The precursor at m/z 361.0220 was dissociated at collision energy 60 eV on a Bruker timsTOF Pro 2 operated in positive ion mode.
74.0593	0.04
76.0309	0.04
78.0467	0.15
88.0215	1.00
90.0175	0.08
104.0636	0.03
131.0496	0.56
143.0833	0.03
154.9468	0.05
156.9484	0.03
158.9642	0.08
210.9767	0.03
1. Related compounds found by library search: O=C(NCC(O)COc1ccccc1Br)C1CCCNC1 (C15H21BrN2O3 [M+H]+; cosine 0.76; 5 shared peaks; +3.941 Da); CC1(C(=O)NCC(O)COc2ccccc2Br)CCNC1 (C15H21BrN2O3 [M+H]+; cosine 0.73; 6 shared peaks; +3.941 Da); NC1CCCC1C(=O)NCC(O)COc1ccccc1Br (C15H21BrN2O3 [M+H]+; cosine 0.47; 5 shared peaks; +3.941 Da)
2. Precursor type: [M+H]+
3. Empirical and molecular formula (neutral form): C13H17BrN2O3S
4. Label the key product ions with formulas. 131.0496 C9H7O+, 88.0215 C3H6NS+, 78.0467 C6H6+
5. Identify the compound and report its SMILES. O=C(NCC(O)COc1ccccc1Br)C1CSCN1
